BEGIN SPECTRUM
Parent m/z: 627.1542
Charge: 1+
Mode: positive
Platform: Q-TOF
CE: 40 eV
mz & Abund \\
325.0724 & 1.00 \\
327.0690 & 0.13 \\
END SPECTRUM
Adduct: [2M+Na]+
Formula: C16H15ClN2O2
